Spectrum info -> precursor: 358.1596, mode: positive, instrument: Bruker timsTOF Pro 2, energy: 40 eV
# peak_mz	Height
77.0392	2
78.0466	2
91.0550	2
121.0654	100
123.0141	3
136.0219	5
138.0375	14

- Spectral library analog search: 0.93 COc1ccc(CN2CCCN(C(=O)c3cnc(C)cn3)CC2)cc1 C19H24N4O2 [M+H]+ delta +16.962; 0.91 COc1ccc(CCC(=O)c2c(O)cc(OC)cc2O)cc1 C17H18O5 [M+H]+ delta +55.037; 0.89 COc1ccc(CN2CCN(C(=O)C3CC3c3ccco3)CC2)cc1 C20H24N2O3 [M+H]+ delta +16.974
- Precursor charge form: [M+H]+
- Which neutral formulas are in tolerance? C11H25ClFN7OS (+2.6 ppm), C19H23N3O2S (+3.4 ppm), C13H23ClF3N5O (-5.6 ppm), C16H19N7O3 (-7.3 ppm), C13H28ClN3O4S (+9.6 ppm); 63 CHNOPSFCl formulas within 10 ppm
- From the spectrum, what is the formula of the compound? C19H23N3O2S
- Which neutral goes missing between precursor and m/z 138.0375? C12H16N2O2
- How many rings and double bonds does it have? 10
- Top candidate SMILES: COc1ccc(CN(C(=O)NC(c2nccs2)C2CC2)C2CC2)cc1
